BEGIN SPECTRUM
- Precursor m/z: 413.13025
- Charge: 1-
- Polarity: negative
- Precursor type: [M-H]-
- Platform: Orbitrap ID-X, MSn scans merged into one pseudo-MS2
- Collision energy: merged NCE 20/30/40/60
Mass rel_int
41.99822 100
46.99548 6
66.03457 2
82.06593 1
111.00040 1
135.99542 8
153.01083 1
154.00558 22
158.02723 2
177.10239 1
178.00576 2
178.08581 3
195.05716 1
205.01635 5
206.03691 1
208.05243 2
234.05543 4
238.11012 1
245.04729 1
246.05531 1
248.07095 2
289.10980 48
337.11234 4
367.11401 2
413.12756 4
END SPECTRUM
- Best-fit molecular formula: C19H27ClN2O4S
- Resolved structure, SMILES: COC(=O)C(CCSC)NC(=O)C(CC(C)C)NC(=O)c1ccc(Cl)cc1
